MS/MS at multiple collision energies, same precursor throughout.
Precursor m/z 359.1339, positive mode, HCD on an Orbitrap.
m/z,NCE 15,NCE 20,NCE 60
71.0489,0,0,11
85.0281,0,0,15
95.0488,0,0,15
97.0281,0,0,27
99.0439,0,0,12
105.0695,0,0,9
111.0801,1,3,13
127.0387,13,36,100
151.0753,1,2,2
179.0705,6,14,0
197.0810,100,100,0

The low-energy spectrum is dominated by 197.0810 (C10H13O4+), the high-energy spectrum by 127.0387 (C6H7O3+).
- Which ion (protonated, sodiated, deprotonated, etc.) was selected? [M+H]+
- Peak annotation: 197.0810 C10H13O4+; 179.0705 C10H11O3+; 127.0387 C6H7O3+; 111.0801 C7H11O+; 99.0439 C5H7O2+; 97.0281 C5H5O2+; 95.0488 C6H7O+; 85.0281 C4H5O2+
- Composition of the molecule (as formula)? C16H22O9
- Classification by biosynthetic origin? Terpenoids > Monoterpenoids > Secoiridoid monoterpenoids
- Output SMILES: C1(O)C(CO)OC(OC2OC=C3C(=O)OCCC3C2C=C)C(O)C1O
- What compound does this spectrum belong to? Sweroside
- Taxonomic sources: Swertia japonica, Lonicera japonica, among others
